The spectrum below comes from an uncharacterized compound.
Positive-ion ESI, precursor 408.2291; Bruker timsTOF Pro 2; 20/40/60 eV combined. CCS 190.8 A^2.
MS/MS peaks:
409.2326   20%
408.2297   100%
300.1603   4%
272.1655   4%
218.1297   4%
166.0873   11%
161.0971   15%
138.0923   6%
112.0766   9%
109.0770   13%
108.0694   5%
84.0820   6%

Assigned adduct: [M+H]+. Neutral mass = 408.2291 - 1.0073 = 407.2218 Da.
How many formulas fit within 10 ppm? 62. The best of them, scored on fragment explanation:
C21H30FN3O4 -0.5 ppm, 79%
C24H29N3O3 +2.3 ppm, 79%
C14H27F2N9O3 +3.3 ppm, 79%
Equal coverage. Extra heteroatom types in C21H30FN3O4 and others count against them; C24H29N3O3 stands (+2.3 ppm, RDBE 12).
Interpretation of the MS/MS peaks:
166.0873 C9H12NO2+, loss of C15H18N2O
161.0971 C11H13O+, loss of C13H17N3O2
138.0923 C8H12NO+, loss of C16H18N2O2
112.0766 C6H10NO+, loss of C18H20N2O2
109.0770 C6H9N2+, loss of C18H21NO3
108.0694 C6H8N2+, loss of C18H22NO3
84.0820 C5H10N+, loss of C19H20N2O3; tetrahydropyridinium (piperidine type)
These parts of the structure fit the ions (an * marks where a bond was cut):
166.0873 *C(=O)C1CCCN(C(=O)C(*)C)C1
161.0971 *C(C)Oc1ccc2c(c1)CCC2
138.0923 *C1CCCN(C(=O)C(*)C)C1
109.0770 *Nc1ccc(C)cn1
The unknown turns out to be 1-[2-(2,3-dihydro-1H-inden-5-yloxy)propanoyl]-N-(5-methylpyridin-2-yl)piperidine-3-carboxamide; its formula is C24H29N3O3 and its SMILES is Cc1ccc(NC(=O)C2CCCN(C(=O)C(C)Oc3ccc4c(c3)CCC4)C2)nc1.
